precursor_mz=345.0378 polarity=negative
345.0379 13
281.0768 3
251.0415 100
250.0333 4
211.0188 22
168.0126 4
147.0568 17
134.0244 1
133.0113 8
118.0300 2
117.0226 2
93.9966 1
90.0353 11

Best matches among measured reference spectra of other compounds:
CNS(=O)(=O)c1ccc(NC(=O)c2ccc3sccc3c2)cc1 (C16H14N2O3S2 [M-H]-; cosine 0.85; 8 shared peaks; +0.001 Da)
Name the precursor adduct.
[M-H]-
Neutral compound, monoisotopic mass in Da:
346.0446
Which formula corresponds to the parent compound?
C16H14N2O3S2
Candidate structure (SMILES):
CNS(=O)(=O)c1cccc(NC(=O)c2ccc3sccc3c2)c1
MS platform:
Bruker timsTOF Pro 2
Which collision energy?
40 eV
Collision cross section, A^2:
183.1
